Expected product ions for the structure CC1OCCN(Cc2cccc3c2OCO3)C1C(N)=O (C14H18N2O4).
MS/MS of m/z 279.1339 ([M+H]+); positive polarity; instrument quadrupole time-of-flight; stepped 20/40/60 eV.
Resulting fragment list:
strong (>30%): 135.045 [C8H7O2+]
medium (5-30%): 77.040 [C6H5+] 105.035 [C7H5O+] 234.113 [C13H16NO3+] 279.135 [C14H19N2O4+]
weak (<5%): 79.055 [C6H7+]
